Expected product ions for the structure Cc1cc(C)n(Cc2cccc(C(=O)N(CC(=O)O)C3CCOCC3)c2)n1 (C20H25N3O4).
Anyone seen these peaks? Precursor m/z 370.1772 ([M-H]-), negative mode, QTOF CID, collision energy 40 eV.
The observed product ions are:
**dominant (> 30 %)** 185.108 [C12H13N2-], 95.061 [C5H7N2-]
**intermediate (5–30 %)** 326.187 [C19H24N3O2-], 242.130 [C14H16N3O-]
**minor (≤ 5 %)** 296.176 [C18H22N3O-], 278.165 [C18H20N3-], 213.104 [C13H13N2O-], 146.061 [C9H8NO-]
CCS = 194.8
